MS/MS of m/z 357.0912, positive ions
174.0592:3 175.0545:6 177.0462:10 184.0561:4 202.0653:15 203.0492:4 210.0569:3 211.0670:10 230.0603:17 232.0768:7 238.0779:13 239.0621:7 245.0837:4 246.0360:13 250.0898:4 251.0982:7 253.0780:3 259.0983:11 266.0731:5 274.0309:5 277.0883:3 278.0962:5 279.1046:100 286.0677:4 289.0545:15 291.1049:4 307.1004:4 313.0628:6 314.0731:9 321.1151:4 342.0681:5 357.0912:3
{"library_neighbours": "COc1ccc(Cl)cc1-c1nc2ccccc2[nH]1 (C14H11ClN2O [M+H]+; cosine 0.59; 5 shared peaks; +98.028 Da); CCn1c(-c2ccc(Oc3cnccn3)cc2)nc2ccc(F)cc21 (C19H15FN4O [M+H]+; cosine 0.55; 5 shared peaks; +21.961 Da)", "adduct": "[M+H]+", "neutral_mass": "356.0840", "formula": "C18H14ClFN4O", "fragments": "342.0681 C17H12ClFN4O+; 321.1151 C18H14FN4O+; 307.1004 C17H12FN4O+; 291.1049 C17H12FN4+; 289.0545 C15H11ClFN2O+; 286.0677 C16H12ClFN2+; 279.1046 C16H12FN4+; 277.0883 C16H10FN4+", "class": "Organoheterocyclic compounds > Benzodiazepines > 1,4-benzodiazepines", "smiles": "COc1cc2c(cc1F)C(c1ccccc1Cl)=NC1=C(C)NNC1=N2", "instrument": "Orbitrap ID-X", "collision_energy": "NCE 60%"}
